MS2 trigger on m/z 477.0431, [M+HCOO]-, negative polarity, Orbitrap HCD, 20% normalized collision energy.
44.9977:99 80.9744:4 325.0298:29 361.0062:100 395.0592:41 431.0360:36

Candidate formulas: C14H14ClF5N4O2S (+0.7 ppm), C18H3F3N10O (+1.3 ppm), C14H17ClF3N2O6P (-3.7 ppm); 178 CHNOPSFCl formulas within 5 ppm
State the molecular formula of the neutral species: C14H14ClF5N4O2S
MS2 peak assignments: 431.0360 C14H13ClF5N4O2S-, 395.0592 C14H12F5N4O2S-
Neutral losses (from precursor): CH2O2 (formic acid from the adduct) to 431.0360
Calc. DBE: 7
Any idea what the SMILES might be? COCc1nn2c(CN3CC(CC(F)(F)Cl)CC3=O)c(C(F)(F)F)nc2s1
State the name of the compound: Padsevonil
